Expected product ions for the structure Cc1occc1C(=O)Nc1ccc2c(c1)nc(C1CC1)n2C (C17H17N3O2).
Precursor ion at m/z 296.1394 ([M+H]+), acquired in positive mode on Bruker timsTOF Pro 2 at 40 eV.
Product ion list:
{109.0287, 70} C6H5O2+
{147.0560, 4}
{148.0630, 8}
{149.0714, 4}
{171.0894, 5}
{172.0505, 3} C9H6N3O+
{172.0888, 18} C10H10N3+
{173.0588, 6}
{186.1028, 10} C11H12N3+
{187.1112, 45}
{188.1180, 24} C11H14N3+
{189.1028, 36}
{199.0754, 5}
{214.0983, 100} C12H12N3O+
{296.1401, 58} C17H18N3O2+
CCS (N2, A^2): 175.6
